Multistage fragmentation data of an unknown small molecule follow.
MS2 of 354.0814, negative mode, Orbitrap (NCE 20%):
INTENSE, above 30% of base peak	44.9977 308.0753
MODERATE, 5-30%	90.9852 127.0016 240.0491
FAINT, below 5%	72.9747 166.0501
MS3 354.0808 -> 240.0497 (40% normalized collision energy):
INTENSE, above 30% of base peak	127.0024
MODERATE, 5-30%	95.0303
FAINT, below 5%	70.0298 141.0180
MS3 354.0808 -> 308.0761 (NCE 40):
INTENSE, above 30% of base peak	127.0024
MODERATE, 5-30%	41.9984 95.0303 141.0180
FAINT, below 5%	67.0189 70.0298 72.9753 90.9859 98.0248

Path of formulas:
C16H17FNO5S- -(C5H6O3)-> C11H11FNO2S-
C16H17FNO5S- -(CH2O2)-> C15H15FNO3S-
{"adduct": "[M+HCOO]-", "formula": "C15H16FNO3S", "smiles": "CC(O)(CNC(=O)CSc1ccc(F)cc1)c1ccco1"}
